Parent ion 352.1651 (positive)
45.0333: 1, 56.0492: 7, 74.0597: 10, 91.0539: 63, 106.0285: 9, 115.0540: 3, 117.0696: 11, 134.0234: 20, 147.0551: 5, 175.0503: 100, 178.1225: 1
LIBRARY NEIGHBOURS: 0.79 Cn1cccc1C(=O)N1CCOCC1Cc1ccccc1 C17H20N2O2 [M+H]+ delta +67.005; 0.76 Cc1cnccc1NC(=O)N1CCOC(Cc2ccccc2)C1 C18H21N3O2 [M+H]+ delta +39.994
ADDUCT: [M+H]+
CANDIDATE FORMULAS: C20H21N3O3 (-1.3 ppm), C13H18FN9O2 (+3.1 ppm), C9H23F2N5O7 (+3.6 ppm); 27 CHNOPSFCl formulas within 5 ppm
FORMULA: C20H21N3O3
FRAGMENTS: 175.0503 C9H7N2O2+, 117.0696 C9H9+, 106.0285 C6H4NO+, 91.0539 C7H7+, 74.0597 C3H8NO+
DIAGNOSTIC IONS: 91.0539 = benzyl/tropylium
GROUPS: urea; benzene ring; morpholine
SMILES: Cc1nc2cc(NC(=O)N3CCOC(Cc4ccccc4)C3)ccc2o1
INSTRUMENT: Orbitrap ID-X
COLLISION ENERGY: NCE 60%
